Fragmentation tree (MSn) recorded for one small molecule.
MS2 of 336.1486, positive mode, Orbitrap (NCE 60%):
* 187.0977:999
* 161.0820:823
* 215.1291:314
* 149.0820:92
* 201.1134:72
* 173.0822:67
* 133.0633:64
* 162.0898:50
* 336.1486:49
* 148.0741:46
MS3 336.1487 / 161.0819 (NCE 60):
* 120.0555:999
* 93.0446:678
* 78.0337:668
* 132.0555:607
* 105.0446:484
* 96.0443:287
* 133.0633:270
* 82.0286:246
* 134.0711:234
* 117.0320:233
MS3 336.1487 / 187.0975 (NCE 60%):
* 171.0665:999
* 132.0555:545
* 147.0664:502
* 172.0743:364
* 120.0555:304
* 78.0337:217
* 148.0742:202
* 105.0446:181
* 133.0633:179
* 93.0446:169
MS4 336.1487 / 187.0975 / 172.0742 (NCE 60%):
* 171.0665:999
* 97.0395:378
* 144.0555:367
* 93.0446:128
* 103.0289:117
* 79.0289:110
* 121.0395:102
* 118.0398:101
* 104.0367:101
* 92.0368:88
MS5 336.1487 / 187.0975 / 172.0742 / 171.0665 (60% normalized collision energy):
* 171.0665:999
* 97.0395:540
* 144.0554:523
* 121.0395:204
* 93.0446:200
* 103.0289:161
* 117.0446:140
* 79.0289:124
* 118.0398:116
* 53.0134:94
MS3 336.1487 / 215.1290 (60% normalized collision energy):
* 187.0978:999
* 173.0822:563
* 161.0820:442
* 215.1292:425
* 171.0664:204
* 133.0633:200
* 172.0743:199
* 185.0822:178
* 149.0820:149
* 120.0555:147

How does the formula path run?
C15H22N5O2S+, minus C7H13NO2S gives C8H9N4+
C15H22N5O2S+, minus C5H11NO2S gives C10H11N4+, minus CH3 gives C9H8N4+, minus H gives C9H7N4+
C15H22N5O2S+, minus C3H7NO2S gives C12H15N4+
1. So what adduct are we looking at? [M+H]+
2. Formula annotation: C15H21N5O2S
3. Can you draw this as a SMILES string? Cn1c(N2CCCC(NS(=O)(=O)C3CC3)C2)nc2cccnc21
